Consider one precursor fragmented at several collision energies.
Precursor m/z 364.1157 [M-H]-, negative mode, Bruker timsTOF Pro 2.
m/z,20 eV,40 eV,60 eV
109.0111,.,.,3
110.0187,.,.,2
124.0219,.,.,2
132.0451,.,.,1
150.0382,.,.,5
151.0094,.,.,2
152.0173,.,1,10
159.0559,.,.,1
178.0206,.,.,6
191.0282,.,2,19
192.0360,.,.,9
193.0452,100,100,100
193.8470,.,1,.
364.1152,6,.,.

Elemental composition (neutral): C17H23N3O2S2
What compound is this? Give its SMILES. Cc1sc2nc(CSC(C)C(=O)N3CCCCC3)[nH]c(=O)c2c1C
